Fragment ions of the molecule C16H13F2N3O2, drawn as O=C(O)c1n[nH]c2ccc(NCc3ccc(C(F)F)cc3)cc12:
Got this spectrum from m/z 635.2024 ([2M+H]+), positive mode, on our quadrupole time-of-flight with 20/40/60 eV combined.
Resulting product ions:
318.1048 999
300.0941 260
160.0516 332
Ion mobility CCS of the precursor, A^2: 238.6
